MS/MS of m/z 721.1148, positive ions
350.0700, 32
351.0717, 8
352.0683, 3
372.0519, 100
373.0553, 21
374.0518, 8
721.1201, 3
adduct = [2M+Na]+
formula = C16H15NO6S
instrument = Bruker timsTOF Pro 2
collision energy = 20 eV
ccs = 254.4
